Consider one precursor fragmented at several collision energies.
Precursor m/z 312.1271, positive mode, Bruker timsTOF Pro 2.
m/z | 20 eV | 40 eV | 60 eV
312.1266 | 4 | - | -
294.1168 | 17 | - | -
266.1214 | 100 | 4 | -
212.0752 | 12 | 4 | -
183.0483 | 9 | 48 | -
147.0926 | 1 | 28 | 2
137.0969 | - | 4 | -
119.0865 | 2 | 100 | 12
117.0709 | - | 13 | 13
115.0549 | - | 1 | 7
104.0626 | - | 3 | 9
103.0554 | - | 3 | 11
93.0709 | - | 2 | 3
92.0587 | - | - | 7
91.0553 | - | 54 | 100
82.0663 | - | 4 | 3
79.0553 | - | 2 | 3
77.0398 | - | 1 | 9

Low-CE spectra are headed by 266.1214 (C14H20NO2S+); high-CE spectra are headed by 91.0553 (C7H7+).
adduct: [M+H]+
formula: C15H21NO4S
name: 1-[4-(propan-2-yl)benzenesulfonyl]piperidine-3-carboxylic acid
smiles: CC(C)c1ccc(S(=O)(=O)N2CCCC(C(=O)O)C2)cc1
